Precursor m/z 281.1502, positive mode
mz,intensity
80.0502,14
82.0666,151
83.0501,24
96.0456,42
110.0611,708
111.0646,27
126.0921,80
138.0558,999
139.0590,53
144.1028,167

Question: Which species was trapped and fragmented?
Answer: [M+H]+
Question: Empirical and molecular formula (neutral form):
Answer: C14H20N2O4
Question: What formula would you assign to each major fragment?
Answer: 144.1028 C7H14NO2+; 138.0558 C7H8NO2+; 126.0921 C7H12NO+; 110.0611 C6H8NO+; 82.0666 C5H8N+
Question: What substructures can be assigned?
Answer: carboxylic acid; amide; piperidine
Question: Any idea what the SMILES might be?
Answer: Cc1cc(CCC(=O)N2CCC(CC(=O)O)CC2)no1
Question: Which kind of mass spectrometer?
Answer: Bruker timsTOF Pro 2
Question: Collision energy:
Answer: 40 eV
Question: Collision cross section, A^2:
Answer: 166.7
